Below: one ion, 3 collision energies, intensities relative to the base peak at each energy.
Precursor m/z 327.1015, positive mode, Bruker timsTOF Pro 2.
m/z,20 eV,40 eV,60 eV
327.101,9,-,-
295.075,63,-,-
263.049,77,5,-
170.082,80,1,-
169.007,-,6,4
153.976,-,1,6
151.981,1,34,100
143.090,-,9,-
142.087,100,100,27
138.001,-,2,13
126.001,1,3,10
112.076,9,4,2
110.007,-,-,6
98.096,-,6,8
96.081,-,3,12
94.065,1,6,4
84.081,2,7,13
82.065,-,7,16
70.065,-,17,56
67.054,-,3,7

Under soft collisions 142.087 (C7H12NO2+) leads; under hard collisions 151.981 (C6H2NO2S+) leads.
adduct: [M+H]+
fragments: 295.075 C13H15N2O4S+, 263.049 C12H11N2O3S+, 170.082 C8H12NO3+, 151.981 C6H2NO2S+, 142.087 C7H12NO2+, 138.001 C6H4NOS+, 126.001 C5H4NOS+, 96.081 C6H10N+
formula: C14H18N2O5S
smiles: COC(=O)c1sccc1NC(=O)C1CCCN(C(=O)OC)C1
